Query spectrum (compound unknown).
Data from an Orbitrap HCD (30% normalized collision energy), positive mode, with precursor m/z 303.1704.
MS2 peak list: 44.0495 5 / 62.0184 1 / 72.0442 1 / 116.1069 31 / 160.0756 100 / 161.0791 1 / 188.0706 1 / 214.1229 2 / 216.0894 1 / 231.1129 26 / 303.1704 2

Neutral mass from [M+H]+: 303.1704 - 1.0073 = 302.1631 Da.
Candidates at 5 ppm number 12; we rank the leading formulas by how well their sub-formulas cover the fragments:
C8H24FN6O3P -0.1 ppm, 99%
C17H22N2O3 +0.3 ppm, 99%
C12H23ClN6O +3.1 ppm, 40%
C10H22N8OS -2.0 ppm, 39%
C11H23N6O2P +3.7 ppm, 39%
Tied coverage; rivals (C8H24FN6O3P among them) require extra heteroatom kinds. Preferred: C17H22N2O3, +0.3 ppm, RDBE 8.
Main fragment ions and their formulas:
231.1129 C13H15N2O2+, loss of C4H8O
160.0756 C10H10NO+, loss of C7H13NO2
116.1069 C6H14NO+, loss of C11H9NO2
44.0495 C2H6N+, loss of C15H17NO3
Annotation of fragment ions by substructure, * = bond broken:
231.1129 *CCN(*)C(=O)Cc1c[nH]c2cccc(OC)c12
160.0756 *Cc1c[nH]c2cccc(OC)c12
116.1069 *N1CCOCC1(C)C
The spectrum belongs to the C17H22N2O3 compound COc1cccc2[nH]cc(CC(=O)N3CCOCC3(C)C)c12.
